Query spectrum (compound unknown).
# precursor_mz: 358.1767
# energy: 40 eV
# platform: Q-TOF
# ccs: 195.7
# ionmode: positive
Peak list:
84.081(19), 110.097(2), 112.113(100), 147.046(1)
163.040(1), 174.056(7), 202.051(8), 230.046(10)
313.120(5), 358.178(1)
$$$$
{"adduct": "[M+H]+", "formula": "C19H23N3O4", "groups": "amide, tertiary amine, benzene ring, piperidine", "smiles": "CCN1CCCC(NC(=O)c2ncoc2-c2ccc3c(c2)OCCO3)C1"}
